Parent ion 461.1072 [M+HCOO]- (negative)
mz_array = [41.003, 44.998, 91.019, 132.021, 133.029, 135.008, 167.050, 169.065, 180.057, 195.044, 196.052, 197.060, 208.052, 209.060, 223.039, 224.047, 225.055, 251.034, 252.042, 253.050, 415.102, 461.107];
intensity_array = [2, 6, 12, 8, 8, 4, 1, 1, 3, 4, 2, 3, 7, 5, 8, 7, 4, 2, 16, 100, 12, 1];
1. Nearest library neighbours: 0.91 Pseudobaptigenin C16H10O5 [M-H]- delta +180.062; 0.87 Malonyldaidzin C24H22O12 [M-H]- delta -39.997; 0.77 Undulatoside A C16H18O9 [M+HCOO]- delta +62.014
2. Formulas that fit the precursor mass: C13H21FN2O12 (+2.8 ppm), C12H23Cl2FN8OS (+3.2 ppm), C19H22F2O6S (-3.6 ppm), C21H20O9 (-4.2 ppm), C13H22ClFN4O8 (-4.9 ppm); 122 CHNOPSFCl formulas within 5 ppm
3. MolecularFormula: C21H20O9
4. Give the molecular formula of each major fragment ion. 253.050 C15H9O4-; 252.042 C15H8O4-; 91.019 C6H3O-
5. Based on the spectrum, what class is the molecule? Phenylpropanoids and polyketides > Isoflavonoids > Isoflavonoid O-glycosides
6. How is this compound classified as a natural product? Shikimates and Phenylpropanoids / Isoflavonoids
7. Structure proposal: O=c1c(-c2ccc(O)cc2)coc2cc(OC3OC(CO)C(O)C(O)C3O)ccc12
8. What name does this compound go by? Daidzin
9. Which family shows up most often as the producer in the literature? Fabaceae
10. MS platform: Orbitrap ID-X, MSn scans merged into one pseudo-MS2
11. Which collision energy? NCE 15/20/40/60 merged
